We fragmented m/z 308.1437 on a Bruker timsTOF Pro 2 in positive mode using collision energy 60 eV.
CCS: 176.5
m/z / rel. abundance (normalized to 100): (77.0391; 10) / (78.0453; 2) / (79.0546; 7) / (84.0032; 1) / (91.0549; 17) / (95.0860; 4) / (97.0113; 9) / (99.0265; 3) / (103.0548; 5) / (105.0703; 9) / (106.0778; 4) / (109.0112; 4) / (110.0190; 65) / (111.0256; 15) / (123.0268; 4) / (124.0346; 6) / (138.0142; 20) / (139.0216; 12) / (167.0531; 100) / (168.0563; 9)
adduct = [M+H]+
formula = C15H21N3O2S
smiles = CCCc1cc(C(=O)NC(C)(C)c2noc(C)n2)sc1C
